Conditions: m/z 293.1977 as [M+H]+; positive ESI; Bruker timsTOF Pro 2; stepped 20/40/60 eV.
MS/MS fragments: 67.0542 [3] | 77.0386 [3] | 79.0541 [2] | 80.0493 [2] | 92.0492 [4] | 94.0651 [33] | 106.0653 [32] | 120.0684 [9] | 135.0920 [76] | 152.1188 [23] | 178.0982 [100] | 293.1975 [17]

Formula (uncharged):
C15H24N4O2
Propose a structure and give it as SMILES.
C(NC(=O)NC(COC)C1CC1)c1cccc(N(C)C)n1
Proper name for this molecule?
3-(1-cyclopropyl-2-methoxyethyl)-1-{[6-(dimethylamino)pyridin-2-yl]methyl}urea
